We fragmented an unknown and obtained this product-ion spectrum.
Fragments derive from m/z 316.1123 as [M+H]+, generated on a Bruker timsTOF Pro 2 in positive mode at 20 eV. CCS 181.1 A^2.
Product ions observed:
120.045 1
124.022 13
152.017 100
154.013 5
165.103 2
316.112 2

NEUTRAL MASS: 315.1041
PRECURSOR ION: C16H18N3O2S+
FRAGMENTS: 152.017 C7H6NOS+; 124.022 C6H6NS+
FORMULA: C16H17N3O2S
RDBE: 10
GROUPS: amide; thioether; benzene ring; pyridine
SMILES: CN(C)C(=O)c1ccc(NC(=O)CSc2ccccn2)cc1
